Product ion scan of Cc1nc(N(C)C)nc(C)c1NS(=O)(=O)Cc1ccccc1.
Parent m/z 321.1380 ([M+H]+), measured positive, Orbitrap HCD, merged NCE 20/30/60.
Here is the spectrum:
Masse 166.1212, Int. 100 [C8H14N4+] / Masse 321.1379, Int. 55 [C15H21N4O2S+] / Masse 151.0974, Int. 22 [C7H11N4+] / Masse 123.0787, Int. 8 [C6H9N3+] / Masse 257.1760, Int. 6 / Masse 137.0944, Int. 6 [C7H11N3+] / Masse 95.0600, Int. 5 / Masse 96.0678, Int. 4 / Masse 135.0788, Int. 4 [C7H9N3+] / Masse 120.0678, Int. 3 [C7H8N2+] / Masse 94.0522, Int. 3 / Masse 134.0710, Int. 3 [C7H8N3+] / Masse 139.1100, Int. 3 / Masse 124.0865, Int. 2 [C6H10N3+] / Masse 110.0834, Int. 2
